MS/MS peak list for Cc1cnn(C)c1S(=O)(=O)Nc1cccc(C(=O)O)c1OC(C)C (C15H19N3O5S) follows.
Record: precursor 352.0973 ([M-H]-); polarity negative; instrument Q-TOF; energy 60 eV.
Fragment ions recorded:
LOW ABUNDANCE (0-5%): 109.042; 132.046; 158.062; 146.061
LESS ABUNDANT (5-30%): 159.024; 200.084; 107.038; 68.050; 118.030; 182.073; 108.046
ABUNDANT (30-100%): 95.062
